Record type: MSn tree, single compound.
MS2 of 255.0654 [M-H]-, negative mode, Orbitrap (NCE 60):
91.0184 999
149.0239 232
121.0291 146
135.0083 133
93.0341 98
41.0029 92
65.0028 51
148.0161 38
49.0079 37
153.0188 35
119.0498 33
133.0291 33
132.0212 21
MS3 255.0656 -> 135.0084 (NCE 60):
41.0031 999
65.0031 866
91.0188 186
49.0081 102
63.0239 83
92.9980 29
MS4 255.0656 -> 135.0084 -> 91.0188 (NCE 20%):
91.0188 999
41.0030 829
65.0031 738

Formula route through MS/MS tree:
C15H11O4- -(C8H8O)-> C7H3O3- -(CO2)-> C6H3O-
FORMULA: C15H12O4
CLASS: Isoflavonoids / Isoflavans
SMILES: O=C1c2ccc(O)cc2OCC1c1ccc(O)cc1
NAME: dihydrodaidzein
